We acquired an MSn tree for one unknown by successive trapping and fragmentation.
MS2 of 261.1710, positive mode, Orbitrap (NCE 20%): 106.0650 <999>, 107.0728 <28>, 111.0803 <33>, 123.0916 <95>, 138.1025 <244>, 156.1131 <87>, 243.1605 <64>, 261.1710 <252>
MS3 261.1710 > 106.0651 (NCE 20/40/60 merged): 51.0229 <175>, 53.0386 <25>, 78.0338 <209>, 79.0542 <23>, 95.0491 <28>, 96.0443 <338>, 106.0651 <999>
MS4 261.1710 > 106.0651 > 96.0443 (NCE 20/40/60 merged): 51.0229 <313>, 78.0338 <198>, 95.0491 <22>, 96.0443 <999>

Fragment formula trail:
C14H21N4O+ -(C7H13N3O)-> C7H8N+
Question: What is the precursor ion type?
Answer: [M+H]+
Question: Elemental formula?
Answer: C14H20N4O
Question: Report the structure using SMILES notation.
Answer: CC(C)C(O)Cc1cn(C(C)c2ccccn2)nn1
